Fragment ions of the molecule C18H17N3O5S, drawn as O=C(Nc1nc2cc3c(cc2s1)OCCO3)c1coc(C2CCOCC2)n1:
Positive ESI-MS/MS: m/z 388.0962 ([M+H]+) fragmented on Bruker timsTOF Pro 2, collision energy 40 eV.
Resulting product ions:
94.066:104[C6H8N+] 106.066:85[C7H8N+] 122.061:95[C7H8NO+] 124.076:134[C7H10NO+] 134.060:97[C8H8NO+] 136.076:81[C8H10NO+] 150.056:244[C8H8NO2+] 152.071:235[C8H10NO2+] 154.087:118[C8H12NO2+] 162.056:111[C9H8NO2+] 180.066:999[C9H10NO3+] 198.077:80 235.018:162 276.045:486[C12H10N3O3S+] 370.086:295[C18H16N3O4S+] 388.097:210[C18H18N3O5S+]
CCS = 196.4
